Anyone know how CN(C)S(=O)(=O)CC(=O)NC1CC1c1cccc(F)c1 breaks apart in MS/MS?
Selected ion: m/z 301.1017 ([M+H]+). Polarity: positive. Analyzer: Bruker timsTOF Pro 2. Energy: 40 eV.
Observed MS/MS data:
major (30-100%)	108.012 / 109.045 / 115.054 / 135.061 / 152.087
moderate (5-30%)	72.044 / 123.061 / 133.045 / 147.060 / 149.064 / 150.071 / 164.087
